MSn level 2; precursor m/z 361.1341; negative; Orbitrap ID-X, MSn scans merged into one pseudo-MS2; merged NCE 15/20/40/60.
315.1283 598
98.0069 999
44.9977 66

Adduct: [M+HCOO]-
Candidate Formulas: C10H19F3N4O4 (+0.2 ppm), C16H20N4OS (+0.4 ppm), C11H23F2N2O4P (-1.4 ppm), C10H23Cl2FN6 (+4.3 ppm); 22 CHNOPSFCl formulas within 5 ppm
Formula: C16H20N4OS
Fragments: 315.1283 C16H19N4OS-, 98.0069 C4H4NS-
Smiles: n1ccccc1N1CCC(CNC(=O)Nc2cccs2)CC1
